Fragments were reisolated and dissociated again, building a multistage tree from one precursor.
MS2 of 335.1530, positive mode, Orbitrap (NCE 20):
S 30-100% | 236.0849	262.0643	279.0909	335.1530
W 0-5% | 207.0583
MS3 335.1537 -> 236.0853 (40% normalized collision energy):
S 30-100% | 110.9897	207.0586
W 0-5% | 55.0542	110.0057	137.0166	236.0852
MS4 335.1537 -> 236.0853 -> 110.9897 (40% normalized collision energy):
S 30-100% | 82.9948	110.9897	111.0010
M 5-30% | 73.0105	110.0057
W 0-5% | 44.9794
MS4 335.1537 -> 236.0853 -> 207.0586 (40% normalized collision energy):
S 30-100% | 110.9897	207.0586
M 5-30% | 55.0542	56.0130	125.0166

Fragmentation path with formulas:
C16H23N4O2S+ -(C5H9NO)-> C11H14N3OS+ -(CH3N)-> C10H11N2OS+
What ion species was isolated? [M+H]+
State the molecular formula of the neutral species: C16H22N4O2S
Structural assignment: CC(C)(C)NC(=O)N1CCCC(c2nnc(-c3ccsc3)o2)C1
